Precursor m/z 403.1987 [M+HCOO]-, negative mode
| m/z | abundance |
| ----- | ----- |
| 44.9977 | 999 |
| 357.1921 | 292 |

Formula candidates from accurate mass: C19H26N4O3 (0.0 ppm), C12H26N10OS (-1.9 ppm), C16H32F2O4S (+4.4 ppm); 24 CHNOPSFCl formulas within 5 ppm
Provide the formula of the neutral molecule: C19H26N4O3
Assign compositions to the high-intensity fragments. 357.1921 C19H25N4O3-
What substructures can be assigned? amide; lactam; aniline nitrogen; benzene ring
What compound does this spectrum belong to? 1-methyl-4-oxo-N-[2-(2-oxopiperidin-1-yl)propyl]-2,3,4,5-tetrahydro-1H-1,5-benzodiazepine-7-carboxamide
Propose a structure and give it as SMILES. CC(CNC(=O)c1ccc2c(c1)NC(=O)CCN2C)N1CCCCC1=O
Which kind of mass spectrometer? Orbitrap ID-X
Collision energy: NCE 15%
